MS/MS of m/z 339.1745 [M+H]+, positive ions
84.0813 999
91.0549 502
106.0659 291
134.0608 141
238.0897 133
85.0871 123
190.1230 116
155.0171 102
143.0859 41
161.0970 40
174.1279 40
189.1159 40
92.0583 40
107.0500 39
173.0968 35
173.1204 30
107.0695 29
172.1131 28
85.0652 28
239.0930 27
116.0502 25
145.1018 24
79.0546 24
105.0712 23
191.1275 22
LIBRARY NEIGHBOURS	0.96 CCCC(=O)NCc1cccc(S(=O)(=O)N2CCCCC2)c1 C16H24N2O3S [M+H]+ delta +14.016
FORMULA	C17H26N2O3S
FRAGMENTS	238.0897 C12H16NO2S+; 190.1230 C12H16NO+; 161.0970 C11H13O+; 155.0171 C7H7O2S+; 134.0608 C8H8NO+; 106.0659 C7H8N+; 91.0549 C7H7+; 84.0813 C5H10N+
GROUPS	amide, sulfonamide, benzene ring, piperidine
SMILES	S(=O)(=O)(c1cccc(CNC(=O)CC(C)C)c1)N1CCCCC1
INSTRUMENT	Bruker timsTOF Pro 2
COLLISION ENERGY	40 eV
CCS	172.6
